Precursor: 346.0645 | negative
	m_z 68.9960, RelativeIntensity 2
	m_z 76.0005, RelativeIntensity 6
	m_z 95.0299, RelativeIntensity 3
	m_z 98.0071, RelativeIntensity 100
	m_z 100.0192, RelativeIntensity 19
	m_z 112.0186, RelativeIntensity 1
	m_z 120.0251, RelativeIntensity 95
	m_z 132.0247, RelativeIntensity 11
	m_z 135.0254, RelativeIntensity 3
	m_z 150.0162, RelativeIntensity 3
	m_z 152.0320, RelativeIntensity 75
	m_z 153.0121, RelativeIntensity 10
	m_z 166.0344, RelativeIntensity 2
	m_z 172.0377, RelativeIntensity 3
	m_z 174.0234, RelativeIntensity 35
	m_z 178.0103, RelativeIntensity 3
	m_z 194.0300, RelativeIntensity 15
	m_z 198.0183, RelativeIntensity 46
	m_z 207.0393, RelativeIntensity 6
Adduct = [M-H]-
Neutral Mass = 347.0715
Formula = C14H13F4N3OS
Fragments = 198.0183 C9H3F3NO-; 194.0300 C9H4F2N2O-; 152.0320 C8H4F2N-; 132.0247 C8H3FN-; 120.0251 C7H3FN-; 100.0192 C7H2N-; 98.0071 C4H4NS-; 76.0005 C2F2N-
Smiles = Cc1csc(CNC(=O)NC(c2ccc(F)cc2)C(F)(F)F)n1
Instrument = Bruker timsTOF Pro 2
Collision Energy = 40 eV
Ccs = 187.3
